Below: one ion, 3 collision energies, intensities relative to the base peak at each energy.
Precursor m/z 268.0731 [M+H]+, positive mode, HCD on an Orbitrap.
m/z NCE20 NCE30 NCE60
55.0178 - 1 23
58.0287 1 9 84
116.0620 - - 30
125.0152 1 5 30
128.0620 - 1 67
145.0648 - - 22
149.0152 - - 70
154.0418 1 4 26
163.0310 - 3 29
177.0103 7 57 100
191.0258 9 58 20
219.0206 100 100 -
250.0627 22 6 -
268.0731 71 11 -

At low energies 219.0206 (C12H8ClO2+) dominates the spectrum; 177.0103 (C10H6ClO+) does so at high energies.
{"fragments": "250.0627 C13H13ClNO2+; 219.0206 C12H8ClO2+; 191.0258 C11H8ClO+; 177.0103 C10H6ClO+; 163.0310 C10H8Cl+; 154.0418 C8H9ClN+; 149.0152 C9H6Cl+; 145.0648 C10H9O+", "formula": "C13H14ClNO3", "smiles": "CN1C(=O)CCC(C(=O)O)C1c1cccc(Cl)c1"}
